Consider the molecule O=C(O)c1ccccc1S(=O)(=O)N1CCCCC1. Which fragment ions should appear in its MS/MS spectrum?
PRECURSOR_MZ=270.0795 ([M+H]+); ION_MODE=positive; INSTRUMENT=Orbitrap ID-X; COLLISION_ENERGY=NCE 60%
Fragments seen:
105.033(100%)
65.038(100%)
121.028(90%)
95.049(89%)
168.995(70%)
84.081(69%)
130.040(56%)
69.070(37%)
120.044(31%)
184.006(30%)
196.006(28%)
111.044(25%)
104.049(21%)
93.033(19%)
86.096(19%)
